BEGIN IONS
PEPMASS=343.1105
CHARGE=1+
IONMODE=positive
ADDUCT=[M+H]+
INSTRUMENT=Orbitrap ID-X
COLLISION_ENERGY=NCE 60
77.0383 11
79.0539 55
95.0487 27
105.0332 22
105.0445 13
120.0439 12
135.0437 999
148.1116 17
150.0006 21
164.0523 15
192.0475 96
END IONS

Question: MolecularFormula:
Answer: C18H18N2O3S
Question: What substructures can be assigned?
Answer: amide; benzene ring; thiophene
Question: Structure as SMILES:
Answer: CC(C)n1cc2cc(C(=O)NCc3ccc4c(c3)OCO4)sc2c1
Question: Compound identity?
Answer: N-[(2H-1,3-BENZODIOXOL-5-YL)METHYL]-5-(PROPAN-2-YL)-5H-THIENO[2,3-C]PYRROLE-2-CARBOXAMIDE
